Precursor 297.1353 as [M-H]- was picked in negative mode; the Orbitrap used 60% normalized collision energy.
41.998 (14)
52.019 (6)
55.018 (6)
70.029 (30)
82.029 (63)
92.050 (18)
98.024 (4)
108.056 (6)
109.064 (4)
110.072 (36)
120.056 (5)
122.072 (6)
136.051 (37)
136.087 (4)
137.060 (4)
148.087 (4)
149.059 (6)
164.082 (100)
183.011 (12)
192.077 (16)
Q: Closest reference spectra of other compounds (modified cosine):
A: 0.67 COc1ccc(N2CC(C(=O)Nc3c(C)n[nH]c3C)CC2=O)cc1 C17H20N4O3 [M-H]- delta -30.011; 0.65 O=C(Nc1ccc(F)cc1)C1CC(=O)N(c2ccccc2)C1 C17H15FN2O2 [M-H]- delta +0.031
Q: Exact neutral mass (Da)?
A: 298.1430
Q: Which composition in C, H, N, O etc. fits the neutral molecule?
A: C16H18N4O2
Q: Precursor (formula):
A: C16H17N4O2-
Q: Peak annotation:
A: 164.082 C8H10N3O-; 136.051 C6H6N3O-; 110.072 C5H8N3-; 82.029 C4H4NO-; 70.029 C3H4NO-
Q: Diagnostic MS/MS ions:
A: 41.998 = cyanate
Q: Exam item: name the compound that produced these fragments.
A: N-(3,5-dimethyl-1H-pyrazol-4-yl)-5-oxo-1-phenylpyrrolidine-3-carboxamide
Q: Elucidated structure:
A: Cc1n[nH]c(C)c1NC(=O)C1CC(=O)N(c2ccccc2)C1
